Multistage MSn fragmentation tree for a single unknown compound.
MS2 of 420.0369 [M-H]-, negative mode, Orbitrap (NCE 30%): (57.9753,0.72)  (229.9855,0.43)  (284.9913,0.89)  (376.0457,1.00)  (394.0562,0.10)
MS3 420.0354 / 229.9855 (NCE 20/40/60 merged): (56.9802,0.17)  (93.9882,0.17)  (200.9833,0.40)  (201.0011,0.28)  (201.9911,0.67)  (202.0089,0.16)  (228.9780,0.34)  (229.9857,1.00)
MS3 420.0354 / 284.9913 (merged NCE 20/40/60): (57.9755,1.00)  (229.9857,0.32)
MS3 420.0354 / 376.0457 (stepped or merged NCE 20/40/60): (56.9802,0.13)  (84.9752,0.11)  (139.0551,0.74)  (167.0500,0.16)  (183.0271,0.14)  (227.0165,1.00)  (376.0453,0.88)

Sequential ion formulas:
C22H14NO4S2-, minus C8H7O2 gives C14H7NO2S2-
C22H14NO4S2-, minus CO2 gives C21H14NO2S2-
1. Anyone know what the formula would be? C22H15NO4S2
2. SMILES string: O=C(O)c1ccc(-c2ccc(C=C3SC(=S)N(Cc4ccccc4)C3=O)o2)cc1
3. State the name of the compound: Leukadherin-1
